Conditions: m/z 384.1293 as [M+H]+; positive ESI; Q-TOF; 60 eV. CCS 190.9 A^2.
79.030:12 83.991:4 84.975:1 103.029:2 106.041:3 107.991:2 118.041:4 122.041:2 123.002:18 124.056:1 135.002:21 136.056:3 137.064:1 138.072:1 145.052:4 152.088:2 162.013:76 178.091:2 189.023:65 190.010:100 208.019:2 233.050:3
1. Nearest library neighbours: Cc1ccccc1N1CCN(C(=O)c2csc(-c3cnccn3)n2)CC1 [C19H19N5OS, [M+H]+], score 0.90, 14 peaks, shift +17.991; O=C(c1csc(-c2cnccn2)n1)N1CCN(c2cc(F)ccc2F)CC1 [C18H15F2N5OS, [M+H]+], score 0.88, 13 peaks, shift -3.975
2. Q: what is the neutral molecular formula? C19H18FN5OS
3. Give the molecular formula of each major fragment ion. 189.023 C8H5N4S+; 162.013 C7H4N3S+; 136.056 C8H7FN+
4. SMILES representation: N1(C(=O)c2csc(-c3cnccn3)n2)CCN(c2ccccc2F)CC1C
